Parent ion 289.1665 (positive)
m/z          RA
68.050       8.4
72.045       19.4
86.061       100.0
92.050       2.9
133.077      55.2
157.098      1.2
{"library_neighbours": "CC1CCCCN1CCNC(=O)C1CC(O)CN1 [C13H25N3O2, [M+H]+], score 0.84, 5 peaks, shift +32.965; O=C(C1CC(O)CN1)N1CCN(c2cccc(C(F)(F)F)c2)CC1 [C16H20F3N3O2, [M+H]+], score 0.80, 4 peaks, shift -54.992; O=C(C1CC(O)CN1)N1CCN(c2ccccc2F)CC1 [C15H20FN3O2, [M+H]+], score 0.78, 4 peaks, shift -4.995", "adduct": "[M+H]+", "formula": "C15H20N4O2", "smiles": "Cc1nc2ccccc2n1CCNC(=O)C1CC(O)CN1", "instrument": "Bruker timsTOF Pro 2", "collision_energy": "40 eV", "ccs": "163.0"}
